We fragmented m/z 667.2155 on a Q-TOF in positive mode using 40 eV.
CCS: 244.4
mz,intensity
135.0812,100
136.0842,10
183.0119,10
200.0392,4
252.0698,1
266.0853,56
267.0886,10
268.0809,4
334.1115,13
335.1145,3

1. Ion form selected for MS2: [2M+H]+
2. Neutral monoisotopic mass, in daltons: 333.1035
3. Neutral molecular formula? C17H19NO4S
4. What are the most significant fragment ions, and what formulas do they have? 334.1115 C17H20NO4S+; 266.0853 C13H16NO3S+; 183.0119 C8H7O3S+; 135.0812 C9H11O+
5. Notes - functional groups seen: amide; sulfone; benzene ring; piperidine; furan
6. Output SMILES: c1(C2CCCCN2C(=O)c2cccc(S(C)(=O)=O)c2)ccco1
